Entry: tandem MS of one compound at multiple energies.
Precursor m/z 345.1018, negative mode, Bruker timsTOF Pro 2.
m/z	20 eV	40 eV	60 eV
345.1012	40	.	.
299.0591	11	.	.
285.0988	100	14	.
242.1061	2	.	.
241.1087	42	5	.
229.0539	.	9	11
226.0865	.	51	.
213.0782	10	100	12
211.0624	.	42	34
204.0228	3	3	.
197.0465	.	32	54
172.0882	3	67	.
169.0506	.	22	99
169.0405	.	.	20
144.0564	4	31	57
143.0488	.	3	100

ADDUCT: [M-H]-
FRAGMENTS: 299.0591 C14H11N4O2S-; 285.0988 C14H13N4O3-; 241.1087 C13H13N4O-; 229.0539 C11H9N4S-; 226.0865 C14H12NO2-; 213.0782 C11H9N4O-; 211.0624 C11H7N4O-; 197.0465 C10H5N4O-
FORMULA: C16H18N4O3S
SMILES: CCOC(=O)C1CSCCN1C(=O)c1cccc(-c2ncn[nH]2)c1
